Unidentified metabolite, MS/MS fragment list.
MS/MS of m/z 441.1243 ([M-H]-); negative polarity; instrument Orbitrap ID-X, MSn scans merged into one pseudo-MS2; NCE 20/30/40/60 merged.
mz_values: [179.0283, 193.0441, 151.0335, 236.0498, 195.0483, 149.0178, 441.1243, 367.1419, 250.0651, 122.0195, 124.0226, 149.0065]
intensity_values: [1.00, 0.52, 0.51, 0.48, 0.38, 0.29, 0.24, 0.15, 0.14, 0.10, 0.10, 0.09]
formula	C21H22N4O5S
smiles	CCOC(=O)c1ccc(NC(=O)CSc2c(C)cnc3c2c(=O)n(C)c(=O)n3C)cc1
